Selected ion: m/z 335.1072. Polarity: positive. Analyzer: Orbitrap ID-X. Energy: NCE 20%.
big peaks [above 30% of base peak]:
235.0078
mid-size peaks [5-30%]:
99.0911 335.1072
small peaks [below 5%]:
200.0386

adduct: [M+H]+
formula: C18H20Cl2N2
precursor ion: C18H21Cl2N2+
fragments: 235.0078 C13H9Cl2+; 99.0911 C5H11N2+
smiles: CN1CCN(C(c2cccc(Cl)c2)c2ccccc2Cl)CC1
name: 1-[(2-Chlorophenyl)(3-chlorophenyl)methyl]-4-methylpiperazine
